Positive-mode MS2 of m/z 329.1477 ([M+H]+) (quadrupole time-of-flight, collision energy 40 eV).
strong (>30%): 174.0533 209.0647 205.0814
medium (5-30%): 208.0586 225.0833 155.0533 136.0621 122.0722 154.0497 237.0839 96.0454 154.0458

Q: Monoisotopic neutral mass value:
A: 328.1399
Q: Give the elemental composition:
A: C16H19F3N2O2
Q: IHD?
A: 7
Q: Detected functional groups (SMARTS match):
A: lactam, secondary amine, benzene ring, trifluoromethyl
Q: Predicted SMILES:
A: O=C1C(NC2CCOCC2)CCN1c1ccccc1C(F)(F)F
